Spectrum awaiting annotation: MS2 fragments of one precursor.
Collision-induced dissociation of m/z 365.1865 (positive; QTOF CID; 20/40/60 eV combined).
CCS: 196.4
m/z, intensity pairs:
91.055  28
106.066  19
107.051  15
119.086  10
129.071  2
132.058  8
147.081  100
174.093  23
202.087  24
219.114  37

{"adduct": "[M+H]+", "formula": "C22H24N2O3", "groups": "amide; benzene ring", "smiles": "O1CCCC(NC(=O)Cc2ccc(NC(=O)C3CC3)cc2)c2ccccc21"}
